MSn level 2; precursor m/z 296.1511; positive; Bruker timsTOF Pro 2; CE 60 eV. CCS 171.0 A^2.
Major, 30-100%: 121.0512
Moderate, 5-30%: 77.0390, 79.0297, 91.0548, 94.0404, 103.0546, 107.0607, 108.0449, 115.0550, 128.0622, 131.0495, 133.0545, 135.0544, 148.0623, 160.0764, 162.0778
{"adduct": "[M+H]+", "formula": "C16H17N5O", "smiles": "COc1ccccc1C1CCCN1c1ccc2nncn2n1"}
